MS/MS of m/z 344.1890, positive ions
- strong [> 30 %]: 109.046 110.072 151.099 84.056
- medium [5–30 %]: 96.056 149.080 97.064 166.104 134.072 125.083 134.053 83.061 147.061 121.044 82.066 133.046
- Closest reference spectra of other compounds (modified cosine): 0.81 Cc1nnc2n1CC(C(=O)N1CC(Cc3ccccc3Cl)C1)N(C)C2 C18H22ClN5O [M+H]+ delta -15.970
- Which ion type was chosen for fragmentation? [M+H]+
- Candidate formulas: C18H22FN5O (+2.6 ppm), C21H21N5 (+5.9 ppm), C14H31Cl2N3O2 (+7.0 ppm); 36 CHNOPSFCl formulas within 10 ppm
- what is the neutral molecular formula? C18H22FN5O
- Calculated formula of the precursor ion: C18H23FN5O+
- Interpreted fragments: 166.104 C10H13FN+, 134.053 C9H7F+, 109.046 C7H6F+, 96.056 C4H6N3+, 84.056 C3H6N3+
- Identify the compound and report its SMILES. Cc1nnc2n1CC(C(=O)NC1(Cc3ccc(F)cc3)CC1)N(C)C2
- Instrument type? Bruker timsTOF Pro 2
- Which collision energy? 60 eV
- CCS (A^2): 175.1
